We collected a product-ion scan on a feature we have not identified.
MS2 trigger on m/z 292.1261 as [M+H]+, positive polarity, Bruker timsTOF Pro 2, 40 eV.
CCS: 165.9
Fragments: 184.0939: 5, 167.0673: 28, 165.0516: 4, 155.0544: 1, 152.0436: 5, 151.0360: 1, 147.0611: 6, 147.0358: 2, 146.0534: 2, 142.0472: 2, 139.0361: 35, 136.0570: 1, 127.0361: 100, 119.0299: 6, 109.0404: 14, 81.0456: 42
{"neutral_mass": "291.1183", "precursor_ion": "C15H16F2N3O+", "fragments": "167.0673 C10H9F2+, 139.0361 C8H5F2+, 127.0361 C7H5F2+", "formula": "C15H15F2N3O", "rdbe": "9", "groups": "amide; benzene ring; pyrazole; aryl fluoride", "smiles": "O=C(Cc1ccn[nH]1)NCC1(c2ccc(F)cc2F)CC1"}
